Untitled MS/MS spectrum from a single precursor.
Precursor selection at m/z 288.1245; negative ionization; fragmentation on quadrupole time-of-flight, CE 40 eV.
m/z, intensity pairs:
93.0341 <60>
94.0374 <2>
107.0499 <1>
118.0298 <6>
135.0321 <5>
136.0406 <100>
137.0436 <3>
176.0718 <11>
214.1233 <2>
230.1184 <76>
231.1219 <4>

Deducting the [M-H]- adduct from the precursor gives 288.1245 + 1.0073 = 289.1318 Da.
Only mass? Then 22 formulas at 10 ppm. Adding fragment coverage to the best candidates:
C9H19N7O2S -1.1 ppm, 98%
C16H19NO4 +1.3 ppm, 97%
C9H16FN7O3 +6.6 ppm, 99%
Fragment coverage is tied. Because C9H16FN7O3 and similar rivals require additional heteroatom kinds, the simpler C16H19NO4 is chosen (+1.3 ppm; RDBE 8).
Diagnostic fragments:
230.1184 C14H16NO2-, loss of C2H2O2
176.0718 C10H10NO2-, loss of C6H8O2
136.0406 C7H6NO2-, loss of C9H12O2
135.0321 C7H5NO2-, loss of C9H13O2
118.0298 C7H4NO-, loss of C9H14O3
93.0341 C6H5O-, loss of C10H13NO3
Fragment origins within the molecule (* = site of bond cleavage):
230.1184 *Oc1ccc(C(=O)NC2(C)CC=CCC2)cc1
136.0406 *NC(=O)c1ccc(O*)cc1
135.0321 *NC(=O)c1ccc(O*)cc1
118.0298 *NC(=O)c1ccc(*)cc1
The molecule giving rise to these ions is CC1(NC(=O)c2ccc(OCC(=O)O)cc2)CC=CCC1 (C16H19NO4).
